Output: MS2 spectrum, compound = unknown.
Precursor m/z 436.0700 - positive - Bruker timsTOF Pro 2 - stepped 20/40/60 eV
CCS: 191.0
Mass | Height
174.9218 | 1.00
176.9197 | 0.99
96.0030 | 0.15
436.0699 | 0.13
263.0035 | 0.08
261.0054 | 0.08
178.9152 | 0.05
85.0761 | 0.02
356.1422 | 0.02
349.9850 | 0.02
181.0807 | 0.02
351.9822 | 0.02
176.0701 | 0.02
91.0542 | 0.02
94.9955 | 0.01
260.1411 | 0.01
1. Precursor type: [M+H]+
2. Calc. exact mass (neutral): 435.0616
3. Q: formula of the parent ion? C19H23BrN3O2S+
4. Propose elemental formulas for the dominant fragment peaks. 261.0054 C9H14BrN2S+; 174.9218 C5H4BrS+; 96.0030 C5H4S+
5. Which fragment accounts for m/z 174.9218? C5H4BrS+
6. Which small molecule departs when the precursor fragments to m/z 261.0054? C10H9NO2
7. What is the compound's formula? C19H22BrN3O2S
8. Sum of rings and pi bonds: 10
9. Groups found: amide; tertiary amine; benzene ring; piperazine; thiophene; aryl bromide
10. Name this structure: N-(2-{4-[(5-bromothiophen-2-yl)methyl]piperazin-1-yl}-2-oxoethyl)-2-phenylacetamide
11. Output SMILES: O=C(Cc1ccccc1)NCC(=O)N1CCN(Cc2ccc(Br)s2)CC1
